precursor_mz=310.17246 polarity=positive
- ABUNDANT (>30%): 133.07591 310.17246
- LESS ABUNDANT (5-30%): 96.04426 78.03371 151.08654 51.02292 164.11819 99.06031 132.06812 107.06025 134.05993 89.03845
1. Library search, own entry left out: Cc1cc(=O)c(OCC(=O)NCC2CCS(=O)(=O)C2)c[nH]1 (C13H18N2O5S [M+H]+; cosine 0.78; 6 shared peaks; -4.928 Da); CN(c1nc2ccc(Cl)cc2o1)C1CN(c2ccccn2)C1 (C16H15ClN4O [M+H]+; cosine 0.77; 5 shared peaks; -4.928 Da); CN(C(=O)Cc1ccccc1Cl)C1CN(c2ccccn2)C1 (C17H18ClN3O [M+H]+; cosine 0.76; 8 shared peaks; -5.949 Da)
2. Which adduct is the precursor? [M+H]+
3. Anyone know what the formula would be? C16H21F2N3O
4. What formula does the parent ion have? C16H22F2N3O+
5. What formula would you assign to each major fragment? 133.07591 C8H9N2+; 96.04426 C5H6NO+; 78.03371 C5H4N+
6. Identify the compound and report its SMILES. CN(C(=O)C1CCC(F)(F)CC1)C1CN(c2ccccn2)C1
7. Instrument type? Orbitrap ID-X, MSn scans merged into one pseudo-MS2
8. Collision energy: stepped or merged NCE 20/40/45/60
